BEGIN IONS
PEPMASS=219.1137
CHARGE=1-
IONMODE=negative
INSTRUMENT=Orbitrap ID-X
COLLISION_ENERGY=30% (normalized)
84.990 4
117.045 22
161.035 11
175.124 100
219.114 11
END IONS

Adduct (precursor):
[M-H]-
Neutral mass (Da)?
220.1212
Which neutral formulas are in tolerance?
C12H16N2O2 (-0.9 ppm), C7H17ClN6 (+3.0 ppm)
Molecular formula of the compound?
C12H16N2O2
Observed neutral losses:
CO2 (carbon dioxide) to 175.124
Suggested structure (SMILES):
CC1CCCCN1c1cc(C(=O)O)ccn1
